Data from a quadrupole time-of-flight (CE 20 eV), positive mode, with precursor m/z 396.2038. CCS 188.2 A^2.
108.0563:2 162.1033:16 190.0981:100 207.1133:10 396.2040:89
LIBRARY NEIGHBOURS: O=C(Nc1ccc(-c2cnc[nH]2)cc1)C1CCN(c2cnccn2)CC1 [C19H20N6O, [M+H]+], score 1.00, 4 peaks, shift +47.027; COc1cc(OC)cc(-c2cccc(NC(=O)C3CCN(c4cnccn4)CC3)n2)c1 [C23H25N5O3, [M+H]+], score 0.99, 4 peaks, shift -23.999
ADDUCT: [M+H]+
NEUTRAL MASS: 395.1957
FORMULA: C21H25N5O3
PRECURSOR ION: C21H26N5O3+
FRAGMENTS: 207.1133 C11H15N2O2+, 190.0981 C10H12N3O+, 162.1033 C9H12N3+
GROUPS: amide, lactam, methoxy, benzene ring, piperidine, pyrimidine
SMILES: COc1ccc(NC(=O)C2CCN(c3ncccn3)CC2)cc1N1CCCC1=O
